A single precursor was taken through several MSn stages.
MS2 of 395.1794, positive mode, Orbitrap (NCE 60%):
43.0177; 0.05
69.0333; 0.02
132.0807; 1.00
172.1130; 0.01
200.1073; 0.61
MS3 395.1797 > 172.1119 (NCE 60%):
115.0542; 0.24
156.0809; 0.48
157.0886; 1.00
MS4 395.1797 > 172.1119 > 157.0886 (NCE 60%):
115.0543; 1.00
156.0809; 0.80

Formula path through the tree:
C23H27N2O2S+ -(C11H13NO2S)-> C12H14N+ -(CH3)-> C11H11N+
1. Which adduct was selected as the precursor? [M+H]+
2. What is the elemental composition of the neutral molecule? C23H26N2O2S
3. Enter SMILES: CCc1ccc(-c2nc(CSCC(=O)NCCc3ccccc3)c(C)o2)cc1
4. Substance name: iCRT3
